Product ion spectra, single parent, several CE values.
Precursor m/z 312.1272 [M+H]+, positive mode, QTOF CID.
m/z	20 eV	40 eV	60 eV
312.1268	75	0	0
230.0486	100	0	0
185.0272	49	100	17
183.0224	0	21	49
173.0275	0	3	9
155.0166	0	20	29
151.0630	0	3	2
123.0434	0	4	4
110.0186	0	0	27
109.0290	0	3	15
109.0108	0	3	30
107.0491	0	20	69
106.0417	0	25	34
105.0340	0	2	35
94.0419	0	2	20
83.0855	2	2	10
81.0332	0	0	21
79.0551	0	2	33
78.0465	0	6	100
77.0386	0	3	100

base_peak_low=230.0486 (C9H12NO4S+); base_peak_high=77.0386 (C6H5+)
{"formula": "C15H21NO4S", "name": "N-cyclohexyl-2-(4-methanesulfonylphenoxy)acetamide", "smiles": "S(C)(=O)(=O)c1ccc(OCC(=O)NC2CCCCC2)cc1"}
